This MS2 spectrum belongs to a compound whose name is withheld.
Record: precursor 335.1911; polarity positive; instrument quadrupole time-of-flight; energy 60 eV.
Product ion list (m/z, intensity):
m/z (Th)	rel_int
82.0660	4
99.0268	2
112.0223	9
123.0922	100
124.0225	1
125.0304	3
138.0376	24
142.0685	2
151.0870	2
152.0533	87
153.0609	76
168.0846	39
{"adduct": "[M+H]+", "formula": "C17H26N4OS", "groups": "amide; pyrazole; thiazole", "smiles": "Cc1nn(C)c(C)c1CC(=O)NC(C)c1nc(C(C)(C)C)cs1"}
